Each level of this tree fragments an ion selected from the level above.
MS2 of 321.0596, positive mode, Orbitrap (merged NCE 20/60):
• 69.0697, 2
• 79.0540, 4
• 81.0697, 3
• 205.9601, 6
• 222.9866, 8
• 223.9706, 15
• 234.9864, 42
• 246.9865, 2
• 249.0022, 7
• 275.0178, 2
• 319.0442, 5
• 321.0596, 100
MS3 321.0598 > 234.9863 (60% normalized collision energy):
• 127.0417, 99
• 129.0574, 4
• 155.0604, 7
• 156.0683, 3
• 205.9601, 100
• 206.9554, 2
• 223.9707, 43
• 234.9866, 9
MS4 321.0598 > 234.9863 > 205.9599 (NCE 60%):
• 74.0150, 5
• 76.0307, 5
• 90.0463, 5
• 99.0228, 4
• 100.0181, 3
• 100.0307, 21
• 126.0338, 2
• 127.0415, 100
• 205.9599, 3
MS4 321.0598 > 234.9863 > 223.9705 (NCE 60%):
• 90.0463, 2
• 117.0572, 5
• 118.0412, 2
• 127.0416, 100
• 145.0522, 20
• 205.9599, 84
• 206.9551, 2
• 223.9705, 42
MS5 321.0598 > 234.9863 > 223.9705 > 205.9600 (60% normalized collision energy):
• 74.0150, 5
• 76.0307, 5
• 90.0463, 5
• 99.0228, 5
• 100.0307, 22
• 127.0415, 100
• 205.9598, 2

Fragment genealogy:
C15H18BrN2O+ -(C5H10O)-> C10H8BrN2+ -(CH3N)-> C9H5BrN+
{"adduct": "[M+H]+", "formula": "C15H17BrN2O", "smiles": "OCC1CCN(c2ccc3ccc(Br)cc3n2)CC1"}
